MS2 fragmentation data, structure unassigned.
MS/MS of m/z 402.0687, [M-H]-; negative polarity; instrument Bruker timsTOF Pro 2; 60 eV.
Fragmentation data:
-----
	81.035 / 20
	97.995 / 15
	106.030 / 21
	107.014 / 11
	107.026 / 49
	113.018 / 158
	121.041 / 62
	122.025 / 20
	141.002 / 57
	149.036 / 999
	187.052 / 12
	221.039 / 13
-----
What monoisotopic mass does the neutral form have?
403.0757
Main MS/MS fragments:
113.018 C4H5N2S-
What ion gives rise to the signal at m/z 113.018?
C4H5N2S-
Determine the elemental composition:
C19H18ClN3O3S
Degree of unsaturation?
12
Identify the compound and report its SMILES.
Cc1occc1C(=O)Nc1nc(CC(=O)NC(C)c2cccc(Cl)c2)cs1
